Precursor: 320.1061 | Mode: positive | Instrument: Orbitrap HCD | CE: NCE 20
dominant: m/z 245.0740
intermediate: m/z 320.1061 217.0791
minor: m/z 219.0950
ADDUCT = [M+H]+
FORMULA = C15H17N3O3S
PRECURSOR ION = C15H18N3O3S+
FRAGMENTS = 245.0740 C13H13N2OS+, 217.0791 C12H13N2S+
RDBE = 9
SMILES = N#Cc1cc2c(nc1SCC(=O)NCC(=O)O)CCCCC2
